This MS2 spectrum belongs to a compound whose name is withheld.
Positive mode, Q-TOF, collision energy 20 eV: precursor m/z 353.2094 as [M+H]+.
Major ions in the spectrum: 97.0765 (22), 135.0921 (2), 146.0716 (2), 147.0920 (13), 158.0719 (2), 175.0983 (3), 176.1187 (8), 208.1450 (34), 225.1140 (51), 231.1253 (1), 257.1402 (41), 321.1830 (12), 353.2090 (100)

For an [M+H]+ ion, the uncharged species has mass 353.2094 - 1.0073 = 352.2021 Da.
Formula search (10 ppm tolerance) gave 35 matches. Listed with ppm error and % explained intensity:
C11H26ClFN10 +1.9 ppm, 51%
C19H24N6O +2.7 ppm, 99%
C15H29FN2O6 +3.3 ppm, 66%
The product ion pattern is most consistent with C19H24N6O (mass error +2.7 ppm, RDBE 11).
Can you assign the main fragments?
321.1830 C18H21N6+, loss of methanol (CH4O)
257.1402 C14H17N4O+, loss of C5H8N2
225.1140 C13H13N4+, loss of C6H12N2O
208.1450 C11H18N3O+, loss of C8H7N3
176.1187 C10H14N3+, loss of C9H11N3O
147.0920 C9H11N2+, loss of C10H14N4O
97.0765 C5H9N2+, loss of C14H16N4O
The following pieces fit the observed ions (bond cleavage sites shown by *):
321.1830 *C1CC(c2nc(C)c(C)[nH]2)N(Cc2nncn2-c2ccccc2)C1
257.1402 *C1CC(OC)CN1Cc1nncn1-c1ccccc1
225.1140 *C1CC(*)N(Cc2nncn2-c2ccccc2)C1
208.1450 *CN1CC(OC)CC1c1nc(C)c(C)[nH]1
Note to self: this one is c1nnc(CN2CC(OC)CC2c2nc(C)c(C)[nH]2)n1-c1ccccc1, C19H24N6O.
